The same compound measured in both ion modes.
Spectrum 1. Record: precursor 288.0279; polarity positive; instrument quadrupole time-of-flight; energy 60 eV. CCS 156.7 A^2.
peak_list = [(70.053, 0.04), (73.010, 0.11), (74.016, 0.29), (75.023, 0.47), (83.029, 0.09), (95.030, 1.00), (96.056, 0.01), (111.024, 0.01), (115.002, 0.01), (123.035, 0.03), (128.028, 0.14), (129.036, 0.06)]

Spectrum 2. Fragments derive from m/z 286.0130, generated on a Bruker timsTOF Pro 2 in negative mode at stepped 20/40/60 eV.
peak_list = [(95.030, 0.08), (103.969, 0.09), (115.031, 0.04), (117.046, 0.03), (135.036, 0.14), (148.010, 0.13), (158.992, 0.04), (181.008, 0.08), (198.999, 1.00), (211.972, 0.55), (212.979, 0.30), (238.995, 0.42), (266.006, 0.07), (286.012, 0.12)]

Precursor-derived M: 287.0206 from 288.0279 as [M+H]+, 287.0203 from 286.0130 as [M-H]-.
Which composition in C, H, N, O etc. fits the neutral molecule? C10H10FN3O2S2. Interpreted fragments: from the [M+H]+ precursor, 128.028 C4H6N3S+, 95.030 C6H4F+, 75.023 C6H3+. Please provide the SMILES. O=S(=O)(Nc1nnc(CC)s1)c1ccccc1F.
